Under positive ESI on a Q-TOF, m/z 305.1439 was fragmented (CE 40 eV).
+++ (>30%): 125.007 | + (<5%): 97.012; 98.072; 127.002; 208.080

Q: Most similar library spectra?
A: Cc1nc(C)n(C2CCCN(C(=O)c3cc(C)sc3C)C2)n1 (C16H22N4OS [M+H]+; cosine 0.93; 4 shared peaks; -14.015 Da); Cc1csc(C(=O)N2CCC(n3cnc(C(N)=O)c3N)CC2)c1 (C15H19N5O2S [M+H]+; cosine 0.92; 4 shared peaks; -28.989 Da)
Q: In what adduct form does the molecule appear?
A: [M+H]+
Q: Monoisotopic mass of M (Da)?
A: 304.1358
Q: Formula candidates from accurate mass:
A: C7H22ClFN8S (+1.8 ppm), C15H20N4OS (+2.8 ppm), C8H17FN10S (+7.8 ppm), C19H22ClF (-9.2 ppm); 32 CHNOPSFCl formulas within 10 ppm
Q: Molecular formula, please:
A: C15H20N4OS
Q: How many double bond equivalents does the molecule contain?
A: 8
Q: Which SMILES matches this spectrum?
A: Cc1nc(C)n(C2CCCN(C(=O)c3sccc3C)C2)n1
